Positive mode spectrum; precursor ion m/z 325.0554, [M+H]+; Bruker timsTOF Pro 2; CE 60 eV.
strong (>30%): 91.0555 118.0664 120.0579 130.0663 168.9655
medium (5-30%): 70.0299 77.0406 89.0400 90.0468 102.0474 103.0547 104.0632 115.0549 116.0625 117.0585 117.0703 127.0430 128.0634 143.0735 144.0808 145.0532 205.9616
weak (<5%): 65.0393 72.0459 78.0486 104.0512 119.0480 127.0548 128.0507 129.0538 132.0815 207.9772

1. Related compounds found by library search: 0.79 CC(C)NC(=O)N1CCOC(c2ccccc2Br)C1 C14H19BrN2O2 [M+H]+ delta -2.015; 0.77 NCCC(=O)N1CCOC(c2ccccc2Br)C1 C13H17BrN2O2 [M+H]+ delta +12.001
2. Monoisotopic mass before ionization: 324.0473
3. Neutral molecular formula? C14H17BrN2O2
4. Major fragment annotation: 168.9655 C7H6Br+; 130.0663 C9H8N+; 91.0555 C7H7+
5. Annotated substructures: urea; benzene ring; morpholine; aryl bromide
6. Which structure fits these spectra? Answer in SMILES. O=C(NC1CC1)N1CCOC(c2ccccc2Br)C1
